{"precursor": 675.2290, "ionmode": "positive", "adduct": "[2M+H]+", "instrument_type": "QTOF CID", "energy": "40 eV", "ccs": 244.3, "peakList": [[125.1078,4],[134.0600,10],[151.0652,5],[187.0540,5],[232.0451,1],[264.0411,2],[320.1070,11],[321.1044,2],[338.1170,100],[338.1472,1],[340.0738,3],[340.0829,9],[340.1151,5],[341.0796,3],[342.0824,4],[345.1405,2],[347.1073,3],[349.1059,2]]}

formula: C15H19N3O4S
precursor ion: C30H39N6O8S2+
fragments: 338.1170 C15H20N3O4S+, 134.0600 C8H8NO+, 125.1078 C7H13N2+
rdbe: 8
smiles: Cc1c(NS(=O)(=O)c2cn(CC(C)C)cn2)cccc1C(=O)O
